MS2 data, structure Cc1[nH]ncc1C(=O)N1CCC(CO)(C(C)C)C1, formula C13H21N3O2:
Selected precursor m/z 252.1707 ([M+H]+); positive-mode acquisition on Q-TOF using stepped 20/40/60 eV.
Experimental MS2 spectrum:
strong (>30%): 109.0406 144.1390 252.1710
medium (5-30%): 126.1285
weak (<5%): 82.0299
Collision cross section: 158.8
